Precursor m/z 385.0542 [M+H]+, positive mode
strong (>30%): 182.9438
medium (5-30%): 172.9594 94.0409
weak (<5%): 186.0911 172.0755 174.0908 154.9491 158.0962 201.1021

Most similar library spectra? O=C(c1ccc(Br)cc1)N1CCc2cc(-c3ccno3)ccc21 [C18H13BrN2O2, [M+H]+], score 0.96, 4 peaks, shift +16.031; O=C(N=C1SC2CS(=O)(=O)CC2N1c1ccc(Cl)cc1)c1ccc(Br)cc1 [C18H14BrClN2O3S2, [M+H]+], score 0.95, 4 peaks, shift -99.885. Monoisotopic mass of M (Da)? 384.0473. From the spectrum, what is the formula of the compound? C19H17BrN2O2. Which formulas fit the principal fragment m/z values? 186.0911 C12H12NO+, 182.9438 C7H4BrO+, 94.0409 C6H6O+. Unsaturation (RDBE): 12. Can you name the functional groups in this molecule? amide, lactam, benzene ring, pyrrolidine, aryl bromide. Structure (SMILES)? CN1C(=O)C2(CCN(C(=O)c3cccc(Br)c3)C2)c2ccccc21. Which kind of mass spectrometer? Orbitrap ID-X. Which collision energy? NCE 60%.
